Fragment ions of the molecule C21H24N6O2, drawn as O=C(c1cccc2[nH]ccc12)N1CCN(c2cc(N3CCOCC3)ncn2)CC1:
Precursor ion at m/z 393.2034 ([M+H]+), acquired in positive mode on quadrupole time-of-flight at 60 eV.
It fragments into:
strong (>30%): 116.0505 [C8H6N+] 144.0456 [C9H6NO+]
medium (5-30%): 213.1027 [C13H13N2O+] 89.0394 207.1246 [C10H15N4O+]
weak (<5%): 163.0982 [C8H11N4+] 250.1669 [C12H20N5O+] 168.0819
CCS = 198.3
